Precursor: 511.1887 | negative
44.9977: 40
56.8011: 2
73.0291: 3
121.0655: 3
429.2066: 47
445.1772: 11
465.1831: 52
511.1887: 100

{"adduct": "[M+HCOO]-", "formula": "C25H32ClFO5", "fragments": "465.1831 C25H31ClFO5-, 445.1772 C25H30ClO5-, 429.2066 C25H30FO5-, 73.0291 C3H5O2-, 44.9977 CHO2-", "class": "Steroids and steroid derivatives / Pregnane steroids", "groups": "ester, ketone, alcohol, steroid-type tetracycle", "name": "Clobetasol propionate", "smiles": "CCC(=O)OC1(C(=O)CCl)C(C)CC2C3CCC4=CC(=O)C=CC4(C)C3(F)C(O)CC21C", "instrument": "Orbitrap ID-X", "collision_energy": "merged NCE 15/20/60"}
